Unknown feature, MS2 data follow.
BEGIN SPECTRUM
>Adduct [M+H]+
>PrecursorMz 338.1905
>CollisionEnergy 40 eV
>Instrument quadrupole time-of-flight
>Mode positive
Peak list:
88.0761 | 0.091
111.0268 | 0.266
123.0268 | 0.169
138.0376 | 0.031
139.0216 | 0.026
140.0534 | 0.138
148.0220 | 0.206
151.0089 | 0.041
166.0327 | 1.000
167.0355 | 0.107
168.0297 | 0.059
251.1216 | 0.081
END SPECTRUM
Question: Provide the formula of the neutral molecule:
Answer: C17H27N3O2S
Question: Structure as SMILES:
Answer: C(=O)(NCC(C)(CC)N1CCOCC1)N1CCc2sccc2C1
